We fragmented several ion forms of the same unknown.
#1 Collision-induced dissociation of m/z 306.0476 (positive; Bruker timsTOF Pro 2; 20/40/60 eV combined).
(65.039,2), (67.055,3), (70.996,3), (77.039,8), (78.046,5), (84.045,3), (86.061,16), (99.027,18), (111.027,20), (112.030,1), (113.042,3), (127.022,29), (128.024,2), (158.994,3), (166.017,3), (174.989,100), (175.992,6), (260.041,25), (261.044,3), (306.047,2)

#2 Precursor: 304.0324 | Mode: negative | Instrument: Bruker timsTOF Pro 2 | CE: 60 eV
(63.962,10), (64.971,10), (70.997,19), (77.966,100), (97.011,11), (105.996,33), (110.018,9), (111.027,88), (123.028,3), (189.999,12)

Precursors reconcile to 305.0403 from 306.0476 as [M+H]+, 305.0397 from 304.0324 as [M-H]-.
Formula	C11H15NO5S2
Fragments	from the [M-H]- precursor, 189.999 C6H8NO2S2-, 111.027 C6H7S-, 105.996 C2H4NO2S-, 97.011 C5H5S-, 77.966 NO2S-
Smiles	O=S(=O)(c1sc(C)cc1C)N1CCOC(C(=O)O)C1
